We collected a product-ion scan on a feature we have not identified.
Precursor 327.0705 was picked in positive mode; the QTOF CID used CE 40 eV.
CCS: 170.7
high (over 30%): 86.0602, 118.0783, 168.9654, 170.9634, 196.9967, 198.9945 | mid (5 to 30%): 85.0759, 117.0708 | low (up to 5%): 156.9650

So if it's [M+H]+, the molecule itself is 327.0705 - 1.0073 = 326.0632 Da.
Elemental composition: C14H19BrN2O2, +0.7 ppm, RDBE 6.
Explained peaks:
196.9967 C9H10Br+, loss of C5H10N2O2
118.0783 C9H10+, loss of C5H10BrN2O2
117.0708 C9H9+, loss of C5H11BrN2O2
86.0602 C4H8NO+, loss of C10H12BrNO
85.0759 C4H9N2+, loss of C10H11BrO2
Q: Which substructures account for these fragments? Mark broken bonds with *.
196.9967 *C(C)(C)c1ccc(Br)cc1
118.0783 *c1ccc(C(*)(C)C)cc1
117.0708 *c1ccc(C(*)(C)C)cc1
86.0602 *CCCC(N)=O
Hence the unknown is CC(C)(C(=O)NCCCC(N)=O)c1ccc(Br)cc1, corresponding to C14H19BrN2O2.
